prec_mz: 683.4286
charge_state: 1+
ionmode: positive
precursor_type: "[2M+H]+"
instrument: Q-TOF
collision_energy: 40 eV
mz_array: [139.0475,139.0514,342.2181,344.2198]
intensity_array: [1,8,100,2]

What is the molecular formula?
C20H27N3O2
Annotate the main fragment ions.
342.2181 C20H28N3O2+; 139.0514 C6H7N2O2+
Annotated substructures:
tertiary amine, urea, benzene ring, piperidine, furan
Tentative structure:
CC1CCN(Cc2ccc(CNC(=O)NCc3ccco3)cc2)CC1
